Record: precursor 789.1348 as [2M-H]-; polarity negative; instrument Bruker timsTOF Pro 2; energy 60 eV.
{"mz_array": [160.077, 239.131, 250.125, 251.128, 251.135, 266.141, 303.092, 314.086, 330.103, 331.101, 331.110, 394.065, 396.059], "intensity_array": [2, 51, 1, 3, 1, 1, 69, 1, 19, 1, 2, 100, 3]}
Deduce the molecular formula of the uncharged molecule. C15H17N5O4S2. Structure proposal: CC(C)c1nnc2ccc(NS(=O)(=O)c3ccc(S(N)(=O)=O)cc3)cn12.
